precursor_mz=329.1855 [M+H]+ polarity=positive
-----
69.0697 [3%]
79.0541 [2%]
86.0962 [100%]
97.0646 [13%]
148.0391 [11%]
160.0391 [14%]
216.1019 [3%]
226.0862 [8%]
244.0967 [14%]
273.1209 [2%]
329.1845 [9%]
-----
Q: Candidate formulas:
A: C11H28N4O5S (+0.6 ppm), C14H25ClN6O (+1.2 ppm), C19H24N2O3 (-1.4 ppm); 19 CHNOPSFCl formulas within 5 ppm
Q: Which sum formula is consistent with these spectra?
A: C19H24N2O3
Q: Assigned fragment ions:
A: 244.0967 C14H14NO3+, 160.0391 C9H6NO2+, 86.0962 C5H12N+
Q: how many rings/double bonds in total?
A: 9
Q: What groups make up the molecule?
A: amide; imide; benzene ring
Q: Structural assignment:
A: O=C(CCCCCN1C(=O)c2ccccc2C1=O)NC1CCCC1
Q: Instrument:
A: Orbitrap ID-X
Q: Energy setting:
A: NCE 30%
